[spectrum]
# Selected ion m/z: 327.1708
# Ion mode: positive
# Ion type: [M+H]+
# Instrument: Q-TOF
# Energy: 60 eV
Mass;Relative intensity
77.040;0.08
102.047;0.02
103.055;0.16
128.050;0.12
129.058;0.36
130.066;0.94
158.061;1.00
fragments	158.061 C10H8NO+, 130.066 C9H8N+, 129.058 C9H7N+
formula	C19H22N2O3
rdbe	10
groups	amide; alcohol; benzene ring; pyridine; piperidine
smiles	O=C(c1cccc2ncccc12)N1CCC(O)C2(CCOCC2)C1
